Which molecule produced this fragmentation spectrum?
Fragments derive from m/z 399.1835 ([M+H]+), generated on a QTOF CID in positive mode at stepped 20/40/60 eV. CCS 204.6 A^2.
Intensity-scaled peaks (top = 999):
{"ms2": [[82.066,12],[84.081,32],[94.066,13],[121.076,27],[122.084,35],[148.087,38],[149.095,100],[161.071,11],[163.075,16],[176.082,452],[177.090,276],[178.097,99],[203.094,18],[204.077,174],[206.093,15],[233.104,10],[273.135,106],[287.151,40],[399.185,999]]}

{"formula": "C21H23FN4O3", "groups": "amide, benzene ring, piperidine, pyrazole, pyrimidine, aryl fluoride", "smiles": "Cc1nc2cc(=O)[nH]n2c(C)c1CC(=O)N1CCC(Oc2ccc(F)cc2)CC1", "name": "6-{2-[4-(4-fluorophenoxy)piperidin-1-yl]-2-oxoethyl}-5,7-dimethyl-1H,2H-pyrazolo[1,5-a]pyrimidin-2-one"}
